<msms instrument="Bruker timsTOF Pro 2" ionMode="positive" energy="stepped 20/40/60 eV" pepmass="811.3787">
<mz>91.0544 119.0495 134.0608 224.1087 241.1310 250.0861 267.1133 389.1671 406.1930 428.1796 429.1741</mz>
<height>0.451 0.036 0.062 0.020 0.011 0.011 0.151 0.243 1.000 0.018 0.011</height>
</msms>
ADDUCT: [2M+H]+
NEUTRAL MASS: 405.1853
FORMULA: C24H24FN3O2
DIAGNOSTIC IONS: 91.0544 = benzyl/tropylium
GROUPS: amide; urea; benzene ring; aryl fluoride
SMILES: c1cc(CCNC(=O)N(Cc2ccccc2)Cc2cccc(C(N)=O)c2)ccc1F
